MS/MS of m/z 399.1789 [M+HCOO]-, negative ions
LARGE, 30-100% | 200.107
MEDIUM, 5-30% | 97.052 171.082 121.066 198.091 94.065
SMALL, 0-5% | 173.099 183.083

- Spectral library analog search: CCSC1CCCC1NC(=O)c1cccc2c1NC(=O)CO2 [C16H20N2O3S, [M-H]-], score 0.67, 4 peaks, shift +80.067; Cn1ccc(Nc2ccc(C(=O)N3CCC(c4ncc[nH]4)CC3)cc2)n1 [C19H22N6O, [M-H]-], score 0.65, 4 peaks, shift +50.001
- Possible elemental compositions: C18H22N6O2 (+0.8 ppm), C15H31FN2O2S2 (-1.1 ppm), C26H23F (+6.5 ppm); 50 CHNOPSFCl formulas within 10 ppm
- What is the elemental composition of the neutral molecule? C18H22N6O2
- Fragmentation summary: 200.107 C13H14NO-; 171.082 C12H11O-; 97.052 C3H5N4-
- Suggested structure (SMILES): Cn1nnnc1CCNC(=O)N1CCC2(C=Cc3ccccc3O2)CC1
- Instrument: Bruker timsTOF Pro 2
- CE: 40 eV
- CCS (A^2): 199.9
